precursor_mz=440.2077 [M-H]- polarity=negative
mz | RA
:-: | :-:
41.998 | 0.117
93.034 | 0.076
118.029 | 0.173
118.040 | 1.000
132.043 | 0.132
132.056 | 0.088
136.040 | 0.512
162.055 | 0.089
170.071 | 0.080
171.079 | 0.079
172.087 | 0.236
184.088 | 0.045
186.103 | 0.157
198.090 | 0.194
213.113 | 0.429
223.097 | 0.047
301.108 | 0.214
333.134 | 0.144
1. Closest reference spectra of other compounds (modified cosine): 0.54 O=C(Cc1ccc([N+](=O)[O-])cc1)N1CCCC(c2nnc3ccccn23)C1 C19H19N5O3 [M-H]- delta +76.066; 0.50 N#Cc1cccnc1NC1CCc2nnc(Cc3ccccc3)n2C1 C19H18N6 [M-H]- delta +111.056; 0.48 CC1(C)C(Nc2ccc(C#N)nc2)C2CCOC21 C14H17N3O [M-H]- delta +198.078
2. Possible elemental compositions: C21H27F4N5O (-0.4 ppm), C13H29ClF5N9 (-1.1 ppm), C19H40NO4PS2 (+3.0 ppm), C26H27N5O2 (-3.4 ppm); 51 CHNOPSFCl formulas within 5 ppm
3. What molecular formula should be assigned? C26H27N5O2
4. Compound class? Piperidines
5. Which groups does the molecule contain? amide; methoxy; benzene ring; pyridine; piperidine
6. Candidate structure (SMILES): COc1ccccc1C(=O)N1CCCC2(C1)Nc1cccnc1N=C2NCc1ccccc1
7. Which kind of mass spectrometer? Orbitrap ID-X
8. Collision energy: NCE 60
